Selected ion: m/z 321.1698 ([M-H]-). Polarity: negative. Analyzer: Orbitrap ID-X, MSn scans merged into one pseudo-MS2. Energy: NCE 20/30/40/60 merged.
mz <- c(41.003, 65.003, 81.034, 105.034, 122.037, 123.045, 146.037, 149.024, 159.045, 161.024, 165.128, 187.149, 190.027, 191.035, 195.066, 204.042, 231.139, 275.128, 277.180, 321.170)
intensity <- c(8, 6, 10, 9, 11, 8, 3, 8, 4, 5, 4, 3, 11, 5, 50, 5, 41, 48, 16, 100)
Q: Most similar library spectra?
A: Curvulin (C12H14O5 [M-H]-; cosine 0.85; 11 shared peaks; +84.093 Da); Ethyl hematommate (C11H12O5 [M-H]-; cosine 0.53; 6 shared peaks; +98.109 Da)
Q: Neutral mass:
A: 322.1780
Q: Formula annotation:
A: C18H26O5
Q: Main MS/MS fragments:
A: 275.128 C16H19O4-; 231.139 C15H19O2-; 195.066 C10H11O4-
Q: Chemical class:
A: Carbonyl compounds
Q: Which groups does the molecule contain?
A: ester, ketone, phenol, benzene ring
Q: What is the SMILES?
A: CCCCCCCC(=O)c1c(O)cc(O)cc1CC(=O)OCC
Q: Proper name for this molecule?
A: Cytosporone b
